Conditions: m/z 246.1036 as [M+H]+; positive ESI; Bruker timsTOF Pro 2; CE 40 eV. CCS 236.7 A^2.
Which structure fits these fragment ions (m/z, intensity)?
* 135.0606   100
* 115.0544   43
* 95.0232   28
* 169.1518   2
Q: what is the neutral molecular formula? C13H12FN3O
Suggested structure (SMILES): c12cccc(F)c1CCC2NC(=O)c1cc[nH]n1
